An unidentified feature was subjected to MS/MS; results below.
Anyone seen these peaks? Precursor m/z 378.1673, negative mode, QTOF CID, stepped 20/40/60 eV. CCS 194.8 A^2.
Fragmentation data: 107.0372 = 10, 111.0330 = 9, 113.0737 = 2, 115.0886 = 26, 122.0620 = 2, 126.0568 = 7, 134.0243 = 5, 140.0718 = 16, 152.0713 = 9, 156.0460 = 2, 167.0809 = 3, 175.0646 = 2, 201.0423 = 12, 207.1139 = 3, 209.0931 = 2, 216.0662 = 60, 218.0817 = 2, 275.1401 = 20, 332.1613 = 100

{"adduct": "[M+HCOO]-", "formula": "C17H23N3O4", "smiles": "CCN(CC(=O)NC)C(=O)C1CC(=O)N(c2ccc(OC)cc2)C1"}
